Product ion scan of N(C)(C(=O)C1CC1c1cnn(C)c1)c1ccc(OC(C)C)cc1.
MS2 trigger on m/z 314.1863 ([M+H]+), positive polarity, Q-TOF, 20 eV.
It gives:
S (30-100%): 272.140 [C15H18N3O2+] 314.187 [C18H24N3O2+] | M (5-30%): 149.071 [C8H9N2O+] 190.087 [C11H12NO2+] | W (0-5%): 121.076 [C7H9N2+] 162.092 [C10H12NO+]
Ion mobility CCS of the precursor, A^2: 185.8
